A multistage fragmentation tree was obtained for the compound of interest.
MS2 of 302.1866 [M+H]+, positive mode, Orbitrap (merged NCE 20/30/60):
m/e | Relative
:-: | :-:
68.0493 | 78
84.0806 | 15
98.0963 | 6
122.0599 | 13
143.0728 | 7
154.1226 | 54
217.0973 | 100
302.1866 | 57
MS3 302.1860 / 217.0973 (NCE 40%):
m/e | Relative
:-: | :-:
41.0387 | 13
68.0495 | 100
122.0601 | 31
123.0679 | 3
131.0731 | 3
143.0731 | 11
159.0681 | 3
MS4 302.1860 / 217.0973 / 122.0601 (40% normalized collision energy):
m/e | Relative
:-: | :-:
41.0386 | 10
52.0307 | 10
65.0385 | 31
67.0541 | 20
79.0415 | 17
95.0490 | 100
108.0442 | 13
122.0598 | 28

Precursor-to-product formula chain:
C17H24N3O2+, minus C5H11N gives C12H13N2O2+, minus C5H5NO gives C7H8NO+
FORMULA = C17H23N3O2
SMILES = COc1ccc(NC(=O)NCC#CCN2CCCCC2)cc1
